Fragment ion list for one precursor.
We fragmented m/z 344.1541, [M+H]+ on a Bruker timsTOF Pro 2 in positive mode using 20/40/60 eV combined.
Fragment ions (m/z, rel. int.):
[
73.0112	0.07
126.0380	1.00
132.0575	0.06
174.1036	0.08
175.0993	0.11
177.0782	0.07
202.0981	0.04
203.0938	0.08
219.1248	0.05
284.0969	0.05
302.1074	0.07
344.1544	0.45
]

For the [M+H]+ case the neutral comes to 344.1541 - 1.0073 = 343.1468 Da.
Mass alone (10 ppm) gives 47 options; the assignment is C17H21N5OS, error +0.4 ppm, RDBE 10.
Product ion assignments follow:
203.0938 C10H11N4O+, loss of C7H11NS
177.0782 C8H9N4O+, loss of C9H13NS
175.0993 C9H11N4+, loss of C8H11NOS
174.1036 C10H12N3+, loss of C7H10N2OS
126.0380 C6H8NS+, loss of C11H14N4O
Give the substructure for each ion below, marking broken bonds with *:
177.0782 *NC(=O)c1cc(C)nc2c1cnn2*
174.1036 *c1cc(C)nc2c1cnn2C(C)C
126.0380 *C(C)c1ncc(C)s1
Note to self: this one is Cc1cc(C(=O)NC(C)c2ncc(C)s2)c2cnn(C(C)C)c2n1, C17H21N5OS.
